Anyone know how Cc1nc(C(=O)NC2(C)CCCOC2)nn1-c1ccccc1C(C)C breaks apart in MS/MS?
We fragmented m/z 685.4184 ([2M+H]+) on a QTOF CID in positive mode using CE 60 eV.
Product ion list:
big peaks | 245.1404, 228.1139
mid-size peaks | 343.2137, 99.0808
small peaks | 246.1246, 227.1288
CCS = 265.2
